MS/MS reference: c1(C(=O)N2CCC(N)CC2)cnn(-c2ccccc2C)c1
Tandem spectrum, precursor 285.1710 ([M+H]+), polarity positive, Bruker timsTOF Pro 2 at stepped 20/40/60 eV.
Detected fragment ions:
91.0554 6 C7H7+
103.0551 3
130.0661 8
142.0553 5 C9H6N2+
157.0767 4 C10H9N2+
158.0609 2
159.0571 2 C9H7N2O+
185.0719 100 C11H9N2O+
268.1448 4 C16H18N3O+
285.1720 9 C16H21N4O+
Ion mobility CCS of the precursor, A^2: 172.6
